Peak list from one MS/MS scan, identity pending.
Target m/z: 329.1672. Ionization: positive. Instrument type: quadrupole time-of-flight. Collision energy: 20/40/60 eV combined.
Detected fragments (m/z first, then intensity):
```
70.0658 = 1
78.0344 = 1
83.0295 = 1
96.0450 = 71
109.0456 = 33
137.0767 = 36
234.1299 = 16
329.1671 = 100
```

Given [M+H]+, one obtains M = 329.1672 - 1.0073 = 328.1599 Da.
Within 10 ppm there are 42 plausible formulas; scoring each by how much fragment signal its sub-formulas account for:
C16H22F2N2O3 +0.2 ppm, 100%
C19H21FN2O2 +3.7 ppm, 100%
C14H19F3N6 -7.3 ppm, 100%
Tied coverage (C19H21FN2O2 / C14H19F3N6). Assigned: C19H21FN2O2 | +3.7 ppm | RDBE 10
Peak-by-peak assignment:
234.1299 C14H17FNO+, loss of C5H5NO
137.0767 C9H10F+, loss of C10H12N2O2
109.0456 C7H6F+, loss of C12H16N2O2; fluorobenzyl
Assign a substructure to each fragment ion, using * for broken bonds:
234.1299 *C1CCN(C(=O)C(C)(C)c2cccc(F)c2)C1
137.0767 *C(C)(C)c1cccc(F)c1
The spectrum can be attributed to 2-(3-fluorophenyl)-2-methyl-1-[3-(pyridin-3-yloxy)pyrrolidin-1-yl]propan-1-one, C19H21FN2O2, CC(C)(C(=O)N1CCC(Oc2cccnc2)C1)c1cccc(F)c1.
